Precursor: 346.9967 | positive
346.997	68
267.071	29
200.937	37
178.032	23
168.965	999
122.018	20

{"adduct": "[M+H]+", "neutral_mass": "345.9888", "formula": "C14H11BrN4S", "smiles": "Brc1ccc(CSc2ccc(-n3cccn3)nn2)cc1", "instrument": "Orbitrap ID-X", "collision_energy": "NCE 30"}
